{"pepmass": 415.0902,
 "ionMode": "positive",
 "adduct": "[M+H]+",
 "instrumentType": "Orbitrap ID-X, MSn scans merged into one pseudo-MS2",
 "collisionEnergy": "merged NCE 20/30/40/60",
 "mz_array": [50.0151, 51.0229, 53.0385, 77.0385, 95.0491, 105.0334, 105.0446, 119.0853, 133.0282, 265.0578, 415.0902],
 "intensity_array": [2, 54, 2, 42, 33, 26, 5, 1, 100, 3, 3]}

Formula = C21H13F3N2O4
Class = Benzofuranones
Name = Talniflumate
Smiles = O=C1OC(OC(=O)c2cccnc2Nc2cccc(C(F)(F)F)c2)c2ccccc21
